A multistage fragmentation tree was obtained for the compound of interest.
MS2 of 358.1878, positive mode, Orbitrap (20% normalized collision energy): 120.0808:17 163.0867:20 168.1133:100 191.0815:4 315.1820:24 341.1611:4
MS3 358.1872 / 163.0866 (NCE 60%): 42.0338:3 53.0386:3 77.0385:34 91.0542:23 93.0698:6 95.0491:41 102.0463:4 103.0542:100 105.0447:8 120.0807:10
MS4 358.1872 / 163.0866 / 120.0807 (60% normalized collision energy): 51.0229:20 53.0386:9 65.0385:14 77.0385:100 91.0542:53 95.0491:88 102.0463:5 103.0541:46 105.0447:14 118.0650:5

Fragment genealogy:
C18H24N5O3+, minus C9H13N3O2 gives C9H11N2O+, minus CHNO gives C8H10N+
1. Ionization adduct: [M+H]+
2. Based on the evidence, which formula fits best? C18H23N5O3
3. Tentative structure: Cc1noc(C2CCN(C(=O)C(Cc3ccccc3)NC(N)=O)CC2)n1
